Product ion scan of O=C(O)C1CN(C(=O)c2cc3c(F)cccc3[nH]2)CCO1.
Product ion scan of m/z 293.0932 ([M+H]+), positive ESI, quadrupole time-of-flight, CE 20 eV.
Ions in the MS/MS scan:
#Peak m/z;rel. int.;Annotation
293.094;10;C14H14FN2O4+
247.089;8;C13H12FN2O2+
162.036;100;C9H5FNO+
158.046;3;C6H8NO4+
132.066;7;C5H10NO3+
130.050;10;C5H8NO3+
86.060;8;C4H8NO+
CCS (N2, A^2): 163.0
